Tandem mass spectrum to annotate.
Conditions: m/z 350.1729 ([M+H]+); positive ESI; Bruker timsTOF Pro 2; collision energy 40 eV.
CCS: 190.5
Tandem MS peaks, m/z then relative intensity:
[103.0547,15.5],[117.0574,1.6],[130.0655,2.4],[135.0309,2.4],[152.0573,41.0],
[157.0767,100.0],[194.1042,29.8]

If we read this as [M+H]+, the neutral should be 350.1729 - 1.0073 = 349.1656 Da.
Elemental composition C18H19N7O (+1.5 ppm, RDBE 13), picked from 50 formulas within 10 ppm.
Consistent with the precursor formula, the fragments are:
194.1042 C8H12N5O+, loss of C10H8N2
157.0767 C10H9N2+, loss of C8H11N5O
152.0573 C5H6N5O+, loss of C13H14N2
The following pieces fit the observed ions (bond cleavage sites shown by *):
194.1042 *NC(=O)Nc1nn(C(C)C)cc1C#N
157.0767 *Cc1ncc(-c2ccccc2)[nH]1
152.0573 *NC(=O)Nc1nn(*)cc1C#N
The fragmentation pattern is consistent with CC(C)n1cc(C#N)c(NC(=O)NCc2ncc(-c3ccccc3)[nH]2)n1, formula C18H19N7O.
